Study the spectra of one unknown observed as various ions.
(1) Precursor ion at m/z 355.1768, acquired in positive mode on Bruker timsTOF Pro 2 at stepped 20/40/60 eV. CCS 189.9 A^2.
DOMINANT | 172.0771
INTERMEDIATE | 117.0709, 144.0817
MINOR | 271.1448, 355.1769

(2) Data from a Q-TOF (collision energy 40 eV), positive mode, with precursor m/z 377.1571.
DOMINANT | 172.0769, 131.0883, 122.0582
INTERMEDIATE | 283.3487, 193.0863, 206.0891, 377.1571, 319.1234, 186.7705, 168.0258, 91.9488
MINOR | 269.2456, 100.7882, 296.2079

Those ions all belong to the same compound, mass 354.1695 from 355.1768 as [M+H]+, 354.1679 from 377.1571 as [M+Na]+.
FORMULA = C19H22N4O3
FRAGMENTS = from the [M+Na]+ precursor, 206.0891 C8H13N3NaO2+; 172.0769 C11H10NO+; 122.0582 C5H9NNaO+
SMILES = COC1CC(c2nnc(C)o2)N(C(=O)c2cc3c(C)cc(C)cc3[nH]2)C1
NAME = 2-[(2R,4S)-4-methoxy-2-(5-methyl-1,3,4-oxadiazol-2-yl)pyrrolidine-1-carbonyl]-4,6-dimethyl-1H-indole
